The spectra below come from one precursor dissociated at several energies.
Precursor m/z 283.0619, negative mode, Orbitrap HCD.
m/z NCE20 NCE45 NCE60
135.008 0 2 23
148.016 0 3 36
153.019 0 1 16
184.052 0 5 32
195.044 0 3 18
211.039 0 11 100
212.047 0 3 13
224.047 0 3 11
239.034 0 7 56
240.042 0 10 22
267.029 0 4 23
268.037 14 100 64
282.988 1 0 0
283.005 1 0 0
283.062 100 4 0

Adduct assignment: [M-H]-
Annotate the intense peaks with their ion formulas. 268.037 C15H8O5-; 267.029 C15H7O5-; 240.042 C14H8O4-; 239.034 C14H7O4-; 224.047 C14H8O3-
Give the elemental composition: C16H12O5
Which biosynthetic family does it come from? Shikimates and Phenylpropanoids; Isoflavonoids
Elucidated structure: COc1cc(-c2coc3cc(O)ccc3c2=O)ccc1O
Best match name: 3'-Methoxydaidzein
